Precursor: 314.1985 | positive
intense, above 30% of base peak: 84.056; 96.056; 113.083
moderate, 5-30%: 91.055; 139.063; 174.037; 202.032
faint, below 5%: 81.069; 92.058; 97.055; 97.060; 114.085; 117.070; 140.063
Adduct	[M+H]+
Candidate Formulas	C14H24FN5O2 (-0.6 ppm), C16H28ClN3O (-2.8 ppm), C17H23N5O (+3.1 ppm); 15 CHNOPSFCl formulas within 10 ppm
Formula	C17H23N5O
Fragments	139.063 C5H7N4O+; 113.083 C4H9N4+; 96.056 C4H6N3+; 91.055 C7H7+; 84.056 C3H6N3+
Smiles	n1(C)ncnc1CNC(=O)NCC1(Cc2ccccc2)CCC1
Instrument	Bruker timsTOF Pro 2
Collision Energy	40 eV
Ccs	174.7
